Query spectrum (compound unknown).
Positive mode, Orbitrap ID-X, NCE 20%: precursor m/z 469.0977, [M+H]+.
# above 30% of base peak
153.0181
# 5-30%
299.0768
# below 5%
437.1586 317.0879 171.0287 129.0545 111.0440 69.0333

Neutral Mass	468.0904
Precursor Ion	C20H21O13+
Fragments	299.0768 C13H15O8+; 153.0181 C7H5O4+
Formula	C20H20O13
Rdbe	11
Class	Benzoic acids and derivatives
Np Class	Shikimates and Phenylpropanoids; Phenolic acids (C6-C1); Gallotannins
Groups	ester, phenol, alcohol, benzene ring
Smiles	C1(OC(=O)c2cc(O)c(O)c(O)c2)COC(COC(=O)c2cc(O)c(O)c(O)c2)C(O)C1O
Name	Ginnalin a
